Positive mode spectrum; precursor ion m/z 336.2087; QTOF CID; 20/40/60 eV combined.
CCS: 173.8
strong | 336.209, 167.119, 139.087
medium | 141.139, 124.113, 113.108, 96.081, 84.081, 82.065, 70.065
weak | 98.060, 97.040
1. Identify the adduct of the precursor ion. [M+H]+
2. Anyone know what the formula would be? C18H26FN3O2
3. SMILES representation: CC(CNC(=O)N1CCC(N2CCCC2)C1)Oc1ccccc1F
